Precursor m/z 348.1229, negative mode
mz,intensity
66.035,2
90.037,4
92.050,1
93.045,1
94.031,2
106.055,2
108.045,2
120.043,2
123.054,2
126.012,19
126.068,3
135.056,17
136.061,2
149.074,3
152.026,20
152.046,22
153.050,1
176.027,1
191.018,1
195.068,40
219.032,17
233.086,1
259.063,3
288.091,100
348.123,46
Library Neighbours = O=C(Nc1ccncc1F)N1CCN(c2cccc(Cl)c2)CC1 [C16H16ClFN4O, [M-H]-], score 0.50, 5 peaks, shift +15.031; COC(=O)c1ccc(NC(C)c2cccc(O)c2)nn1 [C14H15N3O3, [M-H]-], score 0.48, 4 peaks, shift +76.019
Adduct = [M-H]-
Formula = C16H20ClN5O2
Smiles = COCc1cn(CC(=O)N2CCN(c3cccc(Cl)c3)CC2)nn1
Instrument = Bruker timsTOF Pro 2
Collision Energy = 20/40/60 eV combined
Ccs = 192.3
